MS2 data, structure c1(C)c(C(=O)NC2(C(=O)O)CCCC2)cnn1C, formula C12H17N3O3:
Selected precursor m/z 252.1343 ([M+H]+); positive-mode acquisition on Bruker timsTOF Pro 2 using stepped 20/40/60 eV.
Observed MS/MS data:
Dominant, >30%: [206.130 [C11H16N3O+], 252.135 [C12H18N3O3+]]
Intermediate, 5-30%: [82.029 [C4H4NO+], 97.077 [C5H9N2+], 123.056 [C6H7N2O+], 140.082 [C6H10N3O+], 189.103 [C11H13N2O+]]
Minor, <5%: [109.040 [C5H5N2O+]]
CCS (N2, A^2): 162.2
